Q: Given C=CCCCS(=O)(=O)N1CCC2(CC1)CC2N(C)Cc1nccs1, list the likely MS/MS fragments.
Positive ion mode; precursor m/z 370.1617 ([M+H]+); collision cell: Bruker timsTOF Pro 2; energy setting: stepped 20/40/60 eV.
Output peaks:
370.1625:1.00
285.1637:0.59
242.1214:0.26
240.1056:0.05
151.1238:0.06
141.0485:0.05
137.1115:0.05
136.1129:0.18
124.1127:0.17
110.0966:0.22
109.0884:0.20
108.0811:0.33
98.0060:0.17
96.0812:0.06
94.0654:0.06
82.0652:0.05
81.0700:0.06
80.0541:0.05
Ion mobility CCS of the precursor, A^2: 183.1
